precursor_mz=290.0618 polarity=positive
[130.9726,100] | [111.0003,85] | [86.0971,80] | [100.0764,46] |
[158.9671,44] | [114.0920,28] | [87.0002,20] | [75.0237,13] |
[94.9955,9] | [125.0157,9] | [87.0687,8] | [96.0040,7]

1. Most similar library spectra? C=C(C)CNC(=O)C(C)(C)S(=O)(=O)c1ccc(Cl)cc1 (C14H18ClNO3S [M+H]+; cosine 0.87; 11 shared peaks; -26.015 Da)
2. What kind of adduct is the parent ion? [M+H]+
3. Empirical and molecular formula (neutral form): C12H16ClNO3S
4. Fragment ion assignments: 130.9726 C5H4ClS+; 111.0003 C6H4Cl+; 86.0971 C5H12N+
5. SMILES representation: c1cc(Cl)ccc1S(=O)(=O)C(C)(C)C(=O)NCC
6. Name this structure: 2-(4-chlorobenzenesulfonyl)-N-ethyl-2-methylpropanamide
7. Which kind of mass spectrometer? Bruker timsTOF Pro 2
8. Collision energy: 60 eV
9. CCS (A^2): 159.0
